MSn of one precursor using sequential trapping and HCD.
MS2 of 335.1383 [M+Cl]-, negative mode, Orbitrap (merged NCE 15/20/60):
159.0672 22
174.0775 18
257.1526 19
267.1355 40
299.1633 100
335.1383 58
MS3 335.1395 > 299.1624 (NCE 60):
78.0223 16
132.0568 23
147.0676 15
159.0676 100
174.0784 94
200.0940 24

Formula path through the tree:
C15H20ClN6O- -(ClH)-> C15H19N6O-
Q: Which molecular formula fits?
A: C15H20N6O
Q: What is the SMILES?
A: CC(=O)N1CCC(Nc2ccc3nnc(C4CC4)n3n2)CC1
